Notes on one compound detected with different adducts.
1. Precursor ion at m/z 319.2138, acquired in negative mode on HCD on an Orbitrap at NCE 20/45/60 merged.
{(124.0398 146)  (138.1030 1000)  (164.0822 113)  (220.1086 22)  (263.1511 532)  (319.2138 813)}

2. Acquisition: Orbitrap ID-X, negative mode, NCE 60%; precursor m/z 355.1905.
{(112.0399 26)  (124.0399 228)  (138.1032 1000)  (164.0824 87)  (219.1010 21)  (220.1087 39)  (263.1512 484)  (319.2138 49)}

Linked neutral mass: 320.2211 from 319.2138 as [M-H]-; 320.2211 from 355.1905 as [M+Cl]-
- Determine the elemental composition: C17H28N4O2
- MS2 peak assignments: from the [M+Cl]- precursor, 319.2138 C17H27N4O2-; 263.1512 C13H19N4O2-; 164.0824 C8H10N3O-; 138.1032 C7H12N3-; 124.0399 C6H6NO2-
- 2D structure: CN1CC(C(=O)Nc2cc(C(C)(C)C)nn2C(C)(C)C)CC1=O
